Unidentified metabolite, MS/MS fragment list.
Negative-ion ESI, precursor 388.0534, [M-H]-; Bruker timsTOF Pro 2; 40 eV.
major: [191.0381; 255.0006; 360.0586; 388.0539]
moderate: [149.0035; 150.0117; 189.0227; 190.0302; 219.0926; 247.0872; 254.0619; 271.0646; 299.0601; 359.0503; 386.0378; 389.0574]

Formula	C18H16ClN3O3S
Smiles	Cc1c(S(=O)(=O)Nc2ccc3c(c2)COC3)cnn1-c1ccccc1Cl
Name	1-(2-chlorophenyl)-N-(1,3-dihydro-2-benzofuran-5-yl)-5-methyl-1H-pyrazole-4-sulfonamide
